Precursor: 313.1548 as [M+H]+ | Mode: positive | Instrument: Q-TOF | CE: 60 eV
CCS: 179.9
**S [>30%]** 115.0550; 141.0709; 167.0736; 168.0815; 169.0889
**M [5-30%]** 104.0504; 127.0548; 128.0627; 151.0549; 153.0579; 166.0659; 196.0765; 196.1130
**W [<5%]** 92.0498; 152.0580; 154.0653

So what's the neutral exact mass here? 312.1474
Possible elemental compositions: C18H20N2O3 (+0.4 ppm), C15H21FN2O4 (-3.2 ppm), C10H25ClN6OS (-7.6 ppm), C11H25N2O6P (+8.0 ppm), C18H20F4 (-8.3 ppm); 38 CHNOPSFCl formulas within 10 ppm
What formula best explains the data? C18H20N2O3
Write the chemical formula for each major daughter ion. 196.0765 C13H10NO+, 169.0889 C12H11N+, 168.0815 C12H10N+, 167.0736 C12H9N+, 166.0659 C12H8N+, 153.0579 C11H7N+, 151.0549 C12H7+, 104.0504 C7H6N+
Propose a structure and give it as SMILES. Cc1nc(-c2ccccc2)ccc1C(=O)NCC(C)CC(=O)O
